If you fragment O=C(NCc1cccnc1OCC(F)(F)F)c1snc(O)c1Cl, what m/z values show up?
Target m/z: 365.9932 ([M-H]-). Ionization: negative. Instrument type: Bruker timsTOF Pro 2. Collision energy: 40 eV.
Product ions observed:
large, > 30 %: m/z 90.942,99.007 [C2H2F3O-],104.945 [C2ClNS-],132.939 [C3ClNOS-],159.002,161.018,365.994 [C12H8ClF3N3O3S-]
medium, 5–30 %: m/z 68.996 [CF3-],97.971 [C3NOS-],139.969,176.004,259.017
